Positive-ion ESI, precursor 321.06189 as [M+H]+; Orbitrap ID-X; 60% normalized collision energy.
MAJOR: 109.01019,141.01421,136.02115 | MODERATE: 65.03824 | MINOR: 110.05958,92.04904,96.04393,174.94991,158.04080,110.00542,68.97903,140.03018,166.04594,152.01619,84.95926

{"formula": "C14H10F2N4OS", "groups": "amide, benzene ring, thiophene, aryl fluoride", "smiles": "O=C(NCc1cn(-c2ccsc2)nn1)c1c(F)cccc1F"}
